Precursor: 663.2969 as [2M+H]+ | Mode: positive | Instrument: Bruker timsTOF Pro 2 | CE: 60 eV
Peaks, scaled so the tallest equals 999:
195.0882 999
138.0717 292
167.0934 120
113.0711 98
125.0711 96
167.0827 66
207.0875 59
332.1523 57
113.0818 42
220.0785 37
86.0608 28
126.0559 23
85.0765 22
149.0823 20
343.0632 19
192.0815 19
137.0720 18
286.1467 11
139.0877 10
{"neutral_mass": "331.1445", "formula": "C16H18FN5O2", "rdbe": "10", "smiles": "C1(C(=O)Nc2nnn(C)c2C)CC(=O)N(c2ccc(F)c(C)c2)C1"}
